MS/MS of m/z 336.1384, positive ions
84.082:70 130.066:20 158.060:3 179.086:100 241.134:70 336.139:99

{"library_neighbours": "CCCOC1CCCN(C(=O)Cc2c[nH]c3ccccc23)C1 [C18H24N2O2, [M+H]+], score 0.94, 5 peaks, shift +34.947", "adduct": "[M+H]+", "candidate_formulas": "C16H19ClFN5 (-0.5 ppm), C16H21N3O3S (+2.3 ppm), C19H17F4N (+4.2 ppm); 60 CHNOPSFCl formulas within 10 ppm", "formula": "C16H21N3O3S", "fragments": "241.134 C15H17N2O+, 158.060 C10H8NO+, 130.066 C9H8N+, 84.082 C5H10N+", "smiles": "CS(=O)(=O)NC1CCN(C(=O)CCc2ccc(C#N)cc2)CC1", "name": "N-{1-[3-(4-cyanophenyl)propanoyl]piperidin-4-yl}methanesulfonamide", "instrument": "Bruker timsTOF Pro 2", "collision_energy": "20 eV", "ccs": "180.5"}
